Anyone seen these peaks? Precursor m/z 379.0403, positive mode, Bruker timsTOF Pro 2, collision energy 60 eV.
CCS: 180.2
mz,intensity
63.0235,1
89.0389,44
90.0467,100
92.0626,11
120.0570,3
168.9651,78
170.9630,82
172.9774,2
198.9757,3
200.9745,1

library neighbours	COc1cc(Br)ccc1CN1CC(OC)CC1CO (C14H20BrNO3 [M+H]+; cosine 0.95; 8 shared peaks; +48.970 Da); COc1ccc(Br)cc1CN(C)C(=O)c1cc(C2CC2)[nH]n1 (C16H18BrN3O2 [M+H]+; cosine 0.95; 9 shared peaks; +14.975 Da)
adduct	[M+H]+
formula	C15H15BrN4O3
fragments	168.9651 C7H6Br+; 92.0626 C7H8+; 90.0467 C7H6+; 89.0389 C7H5+
groups	methoxy; benzene ring; imidazole; pyrimidine; aryl bromide
smiles	n1cn(Cc2cc(Br)ccc2OC)c2c(=O)n(C)c(=O)n(C)c12
name	7-[(5-bromo-2-methoxyphenyl)methyl]-1,3-dimethyl-2,3,6,7-tetrahydro-1H-purine-2,6-dione
